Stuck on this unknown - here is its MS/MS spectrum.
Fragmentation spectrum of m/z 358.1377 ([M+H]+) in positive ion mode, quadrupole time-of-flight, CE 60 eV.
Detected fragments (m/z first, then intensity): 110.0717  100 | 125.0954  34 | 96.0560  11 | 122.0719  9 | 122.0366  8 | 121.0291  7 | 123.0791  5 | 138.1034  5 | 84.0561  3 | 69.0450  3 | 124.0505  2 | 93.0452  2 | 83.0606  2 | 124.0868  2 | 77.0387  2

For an [M+H]+ ion, the uncharged species has mass 358.1377 - 1.0073 = 357.1304 Da.
Formula: C16H18F3N3O3, +1.1 ppm, RDBE 8 (one of 77 candidates at 10 ppm).
Top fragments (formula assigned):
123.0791 C8H11O+, loss of C8H8F3N3O2
110.0717 C5H8N3+, loss of C11H11F3O3
96.0560 C4H6N3+, loss of C12H13F3O3
Taken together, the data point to c1c(C(C)C)n[nH]c1NC(=O)COc1ccccc1OCC(F)(F)F (C16H18F3N3O3).
